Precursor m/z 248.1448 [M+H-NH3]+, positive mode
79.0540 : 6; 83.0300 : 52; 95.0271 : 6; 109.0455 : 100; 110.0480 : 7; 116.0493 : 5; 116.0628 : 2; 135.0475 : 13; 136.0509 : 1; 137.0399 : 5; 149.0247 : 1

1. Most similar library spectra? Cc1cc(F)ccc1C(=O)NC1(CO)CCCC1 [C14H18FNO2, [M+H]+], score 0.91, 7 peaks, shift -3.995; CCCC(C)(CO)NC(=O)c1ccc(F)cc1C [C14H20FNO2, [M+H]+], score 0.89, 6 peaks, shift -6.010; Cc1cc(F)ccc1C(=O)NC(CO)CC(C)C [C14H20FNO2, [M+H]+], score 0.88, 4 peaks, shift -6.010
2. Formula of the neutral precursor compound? C15H21FN2O
3. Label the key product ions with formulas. 137.0399 C8H6FO+, 135.0475 C8H6FN+, 116.0493 C8H6N+, 109.0455 C7H6F+, 79.0540 C6H7+
4. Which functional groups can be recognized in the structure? amide, primary amine, benzene ring, aryl fluoride
5. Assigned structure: Cc1cc(F)ccc1C(=O)NC(CN)C1CCCC1
6. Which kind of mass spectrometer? Bruker timsTOF Pro 2
7. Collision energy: 60 eV
8. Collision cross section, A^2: 155.1
